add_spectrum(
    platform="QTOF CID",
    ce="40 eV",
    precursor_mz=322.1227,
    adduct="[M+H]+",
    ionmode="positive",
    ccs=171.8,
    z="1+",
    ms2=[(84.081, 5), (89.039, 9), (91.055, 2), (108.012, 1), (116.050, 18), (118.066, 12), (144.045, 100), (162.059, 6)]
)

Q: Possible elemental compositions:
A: C15H19N3O3S (+2.2 ppm), C12H23ClF3NOS (+4.1 ppm), C17H17F2NO3 (-6.9 ppm); 53 CHNOPSFCl formulas within 10 ppm
Q: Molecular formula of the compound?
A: C15H19N3O3S
Q: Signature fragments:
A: 84.081 = tetrahydropyridinium (piperidine type)
Q: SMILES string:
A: CS(=O)(=O)N1CCCC(NC(=O)c2cc3ccccc3[nH]2)C1
